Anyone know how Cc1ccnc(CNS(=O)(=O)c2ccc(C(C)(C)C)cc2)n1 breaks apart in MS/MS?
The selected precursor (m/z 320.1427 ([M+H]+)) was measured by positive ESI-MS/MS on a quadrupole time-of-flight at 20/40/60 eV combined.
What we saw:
> 320.144, 100 [C16H22N3O2S+]
> 122.073, 18 [C6H8N3+]
> 105.071, 17
> 133.103, 16 [C10H13+]
> 302.133, 16 [C16H20N3OS+]
> 123.080, 16
> 91.055, 15
> 161.109, 6
> 95.062, 5 [C5H7N2+]
> 117.071, 4 [C9H9+]
> 197.064, 4 [C10H13O2S+]
> 115.055, 3 [C9H7+]
> 186.034, 3
> 118.078, 3 [C9H10+]
> 198.104, 3
> 107.062, 3 [C6H7N2+]
> 77.040, 3 [C6H5+]
> 254.166, 3
> 131.087, 2 [C10H11+]
> 152.029, 2
CCS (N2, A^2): 182.4
